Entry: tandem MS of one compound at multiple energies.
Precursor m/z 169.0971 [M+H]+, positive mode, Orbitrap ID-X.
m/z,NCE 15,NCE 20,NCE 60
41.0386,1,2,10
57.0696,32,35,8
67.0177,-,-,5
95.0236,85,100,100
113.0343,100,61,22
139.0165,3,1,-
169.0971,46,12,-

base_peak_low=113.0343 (C4H5N2O2+); base_peak_high=95.0236 (C4H3N2O+)
Question: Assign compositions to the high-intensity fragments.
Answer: 113.0343 C4H5N2O2+; 95.0236 C4H3N2O+; 57.0696 C4H9+
Question: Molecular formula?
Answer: C8H12N2O2
Question: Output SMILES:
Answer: CC(C)Cn1nccc1C(=O)O
Question: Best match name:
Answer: 1-ISOBUTYL-1H-PYRAZOLE-5-CARBOXYLIC ACID
